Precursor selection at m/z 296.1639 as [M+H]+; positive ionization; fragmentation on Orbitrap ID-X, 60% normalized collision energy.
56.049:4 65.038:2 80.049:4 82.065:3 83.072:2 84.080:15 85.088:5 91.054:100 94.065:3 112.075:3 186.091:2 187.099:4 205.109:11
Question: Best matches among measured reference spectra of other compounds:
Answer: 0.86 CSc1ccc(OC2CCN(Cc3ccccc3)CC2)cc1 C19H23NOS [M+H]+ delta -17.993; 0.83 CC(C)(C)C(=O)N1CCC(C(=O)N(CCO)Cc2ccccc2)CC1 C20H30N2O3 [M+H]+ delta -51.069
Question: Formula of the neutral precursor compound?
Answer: C19H21NO2
Question: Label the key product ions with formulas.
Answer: 205.109 C12H15NO2+; 91.054 C7H7+; 84.080 C5H10N+
Question: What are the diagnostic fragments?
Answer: 91.054 = benzyl/tropylium; 84.080 = tetrahydropyridinium (piperidine type)
Question: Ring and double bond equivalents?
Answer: 10
Question: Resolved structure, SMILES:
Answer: O=C(c1ccc(OCc2ccccc2)cc1)C1CCNCC1
